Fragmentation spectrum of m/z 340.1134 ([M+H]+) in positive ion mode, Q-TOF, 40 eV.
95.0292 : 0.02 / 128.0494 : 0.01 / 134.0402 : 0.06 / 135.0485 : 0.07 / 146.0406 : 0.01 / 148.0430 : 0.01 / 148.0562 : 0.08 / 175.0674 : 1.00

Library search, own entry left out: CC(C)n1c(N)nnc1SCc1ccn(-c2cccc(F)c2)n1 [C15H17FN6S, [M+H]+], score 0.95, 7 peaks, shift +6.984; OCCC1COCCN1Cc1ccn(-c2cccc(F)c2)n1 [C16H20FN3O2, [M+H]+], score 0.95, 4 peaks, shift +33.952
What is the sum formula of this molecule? C15H18FN3O3S
Fragment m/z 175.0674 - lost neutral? C5H11NO3S
Report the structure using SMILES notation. n1c(CS(=O)(=O)CCC(=O)NCC)ccn1-c1cccc(F)c1
Which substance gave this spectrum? N-ethyl-3-{[1-(3-fluorophenyl)-1H-pyrazol-3-yl]methanesulfonyl}propanamide
